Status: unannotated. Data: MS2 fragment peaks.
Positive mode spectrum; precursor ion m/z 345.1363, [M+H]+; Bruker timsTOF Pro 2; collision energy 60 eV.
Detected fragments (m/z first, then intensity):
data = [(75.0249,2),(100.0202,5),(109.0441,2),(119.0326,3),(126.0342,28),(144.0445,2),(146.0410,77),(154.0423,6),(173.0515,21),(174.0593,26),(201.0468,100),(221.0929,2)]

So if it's [M+H]+, the molecule itself is 345.1363 - 1.0073 = 344.1290 Da.
formula_candidates=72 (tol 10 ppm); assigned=C17H17FN4O3; error=+1.6 ppm; rdbe=11
Major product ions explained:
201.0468 C11H6FN2O+, loss of C6H12N2O2
174.0593 C10H7FN2+, loss of C7H11N2O3
173.0515 C10H6FN2+, loss of C7H12N2O3
146.0410 C9H5FN+, loss of C8H13N3O3
Fragmentation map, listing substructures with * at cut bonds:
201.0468 *C(=O)c1ccc(-c2cncnc2)cc1F
174.0593 *c1ccc(-c2cncnc2)cc1F
173.0515 *c1ccc(-c2cncnc2)cc1F
Structure: COC1CC(C(N)=O)N(C(=O)c2ccc(-c3cncnc3)cc2F)C1 (C17H17FN4O3).
